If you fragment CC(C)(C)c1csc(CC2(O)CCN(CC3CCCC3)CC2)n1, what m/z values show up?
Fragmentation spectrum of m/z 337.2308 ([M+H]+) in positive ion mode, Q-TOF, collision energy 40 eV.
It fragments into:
HIGH	208.1164 [C12H18NS+]
MID	319.2209 [C19H31N2S+] / 182.1548 [C11H20NO+] / 112.1129 [C7H14N+] / 164.1443 [C11H18N+] / 222.1320 [C13H20NS+] / 83.0865 [C6H11+] / 156.0849 [C8H14NS+] / 100.0764 [C5H10NO+] / 220.1163 [C13H18NS+]
LOW	154.0693 [C8H12NS+] / 193.0927 [C11H15NS+] / 82.0663 [C5H8N+] / 96.0814 [C6H10N+] / 206.1004 [C12H16NS+] / 155.0768 [C8H13NS+]
Ion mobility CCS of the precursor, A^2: 187.0
